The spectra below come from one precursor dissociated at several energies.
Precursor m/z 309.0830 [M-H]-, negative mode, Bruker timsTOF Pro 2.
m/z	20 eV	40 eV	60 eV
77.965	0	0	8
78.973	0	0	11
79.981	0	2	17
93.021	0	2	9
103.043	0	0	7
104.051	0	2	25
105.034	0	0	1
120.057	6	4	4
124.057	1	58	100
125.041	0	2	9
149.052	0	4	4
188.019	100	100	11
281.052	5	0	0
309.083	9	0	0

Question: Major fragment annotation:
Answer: 188.019 C7H7FNO2S-, 79.981 H2NO2S-, 78.973 HNO2S-
Question: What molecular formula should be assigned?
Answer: C13H15FN4O2S
Question: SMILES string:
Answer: Cc1cc(F)cc(S(=O)(=O)NC2(c3nnc[nH]3)CCC2)c1
